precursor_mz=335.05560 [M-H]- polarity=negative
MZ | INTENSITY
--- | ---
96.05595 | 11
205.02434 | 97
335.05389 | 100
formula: C14H13ClN4O4
groups: amide; benzene ring; pyrazole; aryl chloride
smiles: Cc1nn(C)c(C(=O)NNC(=O)c2ccc3c(c2)OCO3)c1Cl
instrument: Orbitrap ID-X
collision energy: NCE 20
